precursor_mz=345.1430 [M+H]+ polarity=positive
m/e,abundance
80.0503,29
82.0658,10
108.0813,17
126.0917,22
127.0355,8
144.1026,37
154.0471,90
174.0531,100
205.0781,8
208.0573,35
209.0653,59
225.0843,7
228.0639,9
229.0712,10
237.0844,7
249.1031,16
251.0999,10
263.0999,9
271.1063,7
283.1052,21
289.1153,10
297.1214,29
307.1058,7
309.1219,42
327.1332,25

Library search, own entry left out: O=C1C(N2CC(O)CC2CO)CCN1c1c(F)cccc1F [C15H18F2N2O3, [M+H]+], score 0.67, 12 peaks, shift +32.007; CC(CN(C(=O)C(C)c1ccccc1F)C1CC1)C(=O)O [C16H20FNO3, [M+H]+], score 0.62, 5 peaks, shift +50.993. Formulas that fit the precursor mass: C12H25ClN2O7 (+2.0 ppm), C14H24F3O4P (-2.1 ppm), C16H19F3N2O3 (+2.8 ppm), C22H20N2S (+2.9 ppm), C12H18F2N8S (+4.1 ppm); 72 CHNOPSFCl formulas within 10 ppm. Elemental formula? C16H19F3N2O3. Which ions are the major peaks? 309.1219 C16H16F3N2O+; 174.0531 C8H7F3N+; 144.1026 C7H14NO2+. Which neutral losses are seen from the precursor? H4O2 (two waters) to 309.1219. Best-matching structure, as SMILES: O=C1C(N2CC(O)CC2CO)CCN1c1ccccc1C(F)(F)F. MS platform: Bruker timsTOF Pro 2. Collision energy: 40 eV. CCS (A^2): 171.4.
